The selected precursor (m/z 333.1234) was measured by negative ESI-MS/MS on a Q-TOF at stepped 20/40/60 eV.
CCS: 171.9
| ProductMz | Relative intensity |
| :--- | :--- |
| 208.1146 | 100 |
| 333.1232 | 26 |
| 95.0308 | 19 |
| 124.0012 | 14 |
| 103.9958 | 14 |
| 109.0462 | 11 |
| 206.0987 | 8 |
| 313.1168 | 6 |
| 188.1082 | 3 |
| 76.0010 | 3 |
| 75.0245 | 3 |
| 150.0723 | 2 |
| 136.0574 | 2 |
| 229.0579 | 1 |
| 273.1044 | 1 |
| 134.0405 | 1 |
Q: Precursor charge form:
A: [M-H]-
Q: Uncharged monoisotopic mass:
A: 334.1304
Q: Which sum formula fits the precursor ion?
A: C15H17F4N2O2-
Q: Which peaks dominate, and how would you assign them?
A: 208.1146 C12H15FNO-, 124.0012 C3HF3NO-, 95.0308 C6H4F-
Q: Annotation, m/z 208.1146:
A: C12H15FNO-
Q: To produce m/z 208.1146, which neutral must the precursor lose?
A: C3H2F3NO
Q: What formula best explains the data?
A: C15H18F4N2O2
Q: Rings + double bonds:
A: 6
Q: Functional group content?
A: urea, benzene ring, trifluoromethyl, aryl fluoride
Q: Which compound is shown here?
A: 1-[(3-fluorophenyl)methyl]-1-[(oxolan-2-yl)methyl]-3-(2,2,2-trifluoroethyl)urea
Q: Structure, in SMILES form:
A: c1cc(F)cc(CN(CC2CCCO2)C(=O)NCC(F)(F)F)c1
